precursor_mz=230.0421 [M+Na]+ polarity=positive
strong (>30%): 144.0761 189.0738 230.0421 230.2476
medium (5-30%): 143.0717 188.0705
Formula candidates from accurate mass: C8H11F2NOS (-0.3 ppm), C10H9NO4 (-1.3 ppm), C5H10ClN5O2 (+2.8 ppm), C5H9F4NO3 (+4.9 ppm)
Top-ranked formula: C10H9NO4
Sum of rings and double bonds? 7
Give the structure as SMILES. c1c(C)oc(-c2cc(C)on2)c1C(=O)O
Instrument: Orbitrap ID-X
Collision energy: NCE 20/30/60 merged
